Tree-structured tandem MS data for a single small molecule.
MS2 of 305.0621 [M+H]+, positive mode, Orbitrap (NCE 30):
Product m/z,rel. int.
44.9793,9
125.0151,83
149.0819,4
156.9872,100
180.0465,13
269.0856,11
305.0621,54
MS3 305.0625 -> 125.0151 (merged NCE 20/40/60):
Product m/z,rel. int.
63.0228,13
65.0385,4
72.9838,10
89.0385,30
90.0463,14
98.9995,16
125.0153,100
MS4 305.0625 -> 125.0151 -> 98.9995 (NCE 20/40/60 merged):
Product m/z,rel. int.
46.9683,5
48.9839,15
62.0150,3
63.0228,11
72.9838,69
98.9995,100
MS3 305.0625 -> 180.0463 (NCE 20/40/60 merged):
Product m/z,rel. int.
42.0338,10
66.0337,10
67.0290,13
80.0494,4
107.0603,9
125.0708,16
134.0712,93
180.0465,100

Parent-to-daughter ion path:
C14H14ClN4S+ -(C7H8N4S)-> C7H6Cl+ -(C2H2)-> C5H4Cl+
C14H14ClN4S+ -(C7H6Cl)-> C7H8N4S+
Question: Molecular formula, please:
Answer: C14H13ClN4S
Question: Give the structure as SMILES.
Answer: Clc1ccccc1CSc1nnc2nc(C)cc(C)n12
